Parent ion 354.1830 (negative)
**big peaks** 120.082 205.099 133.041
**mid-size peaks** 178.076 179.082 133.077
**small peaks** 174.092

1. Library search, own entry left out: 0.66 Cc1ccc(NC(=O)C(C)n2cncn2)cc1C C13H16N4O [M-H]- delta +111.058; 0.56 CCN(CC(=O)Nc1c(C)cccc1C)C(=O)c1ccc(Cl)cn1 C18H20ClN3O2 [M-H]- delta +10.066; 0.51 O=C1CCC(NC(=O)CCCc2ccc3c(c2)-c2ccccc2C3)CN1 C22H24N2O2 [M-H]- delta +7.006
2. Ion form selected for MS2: [M-H]-
3. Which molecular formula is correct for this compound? C20H25N3O3
4. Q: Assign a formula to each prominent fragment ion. 205.099 C11H13N2O2-; 179.082 C9H11N2O2-; 178.076 C9H10N2O2-; 133.041 C7H5N2O-; 120.082 C8H10N-
5. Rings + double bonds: 10
6. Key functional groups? amide, methoxy, aniline nitrogen, benzene ring
7. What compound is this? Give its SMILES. O=C(COC)Nc1ccc(NC(C)C(=O)Nc2cc(C)ccc2C)cc1
8. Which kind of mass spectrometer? Bruker timsTOF Pro 2
9. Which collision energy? 40 eV
10. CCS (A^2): 202.6
